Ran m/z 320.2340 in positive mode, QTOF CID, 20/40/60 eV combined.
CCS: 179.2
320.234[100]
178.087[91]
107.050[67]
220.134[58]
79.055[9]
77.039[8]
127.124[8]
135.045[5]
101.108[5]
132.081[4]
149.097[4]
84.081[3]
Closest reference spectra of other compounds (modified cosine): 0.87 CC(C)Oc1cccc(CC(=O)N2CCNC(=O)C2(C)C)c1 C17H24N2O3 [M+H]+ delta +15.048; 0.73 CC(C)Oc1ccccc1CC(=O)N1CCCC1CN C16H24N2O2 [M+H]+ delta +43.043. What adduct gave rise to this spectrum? [M+H]+. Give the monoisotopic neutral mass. 319.2260. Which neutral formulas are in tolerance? C18H29N3O2 (+2.3 ppm), C17H34ClNO2 (-3.4 ppm), C13H30ClN7 (+5.0 ppm); 10 CHNOPSFCl formulas within 10 ppm. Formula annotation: C18H29N3O2. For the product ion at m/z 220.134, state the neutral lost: C5H12N2. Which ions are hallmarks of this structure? 77.039 = phenyl. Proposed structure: C1CN(CCNC(=O)Cc2ccccc2OC(C)C)CCN1C.
